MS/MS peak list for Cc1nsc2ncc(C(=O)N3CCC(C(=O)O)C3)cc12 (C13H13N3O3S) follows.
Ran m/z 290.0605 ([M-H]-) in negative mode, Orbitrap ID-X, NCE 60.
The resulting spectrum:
41.9981	4	CNO-
81.9751	57
123.0016	51
149.0172	100	C7H5N2S-
